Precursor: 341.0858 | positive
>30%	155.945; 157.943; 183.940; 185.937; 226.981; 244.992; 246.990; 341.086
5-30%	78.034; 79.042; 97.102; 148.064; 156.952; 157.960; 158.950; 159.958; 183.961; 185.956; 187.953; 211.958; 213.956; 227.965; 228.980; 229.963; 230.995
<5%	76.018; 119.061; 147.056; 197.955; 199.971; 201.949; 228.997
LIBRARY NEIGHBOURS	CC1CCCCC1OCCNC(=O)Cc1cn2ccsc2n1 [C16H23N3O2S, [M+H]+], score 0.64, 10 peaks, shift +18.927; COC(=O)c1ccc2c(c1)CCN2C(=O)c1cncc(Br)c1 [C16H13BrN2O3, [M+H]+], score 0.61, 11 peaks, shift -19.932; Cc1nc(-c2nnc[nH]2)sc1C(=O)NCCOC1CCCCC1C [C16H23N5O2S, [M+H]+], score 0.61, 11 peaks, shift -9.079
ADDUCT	[M+H]+
FORMULA	C15H21BrN2O2
GROUPS	amide; pyridine; aryl bromide
SMILES	CC1CCCCC1OCCNC(=O)c1cncc(Br)c1
INSTRUMENT	Bruker timsTOF Pro 2
COLLISION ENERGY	20/40/60 eV combined
CCS	179.1
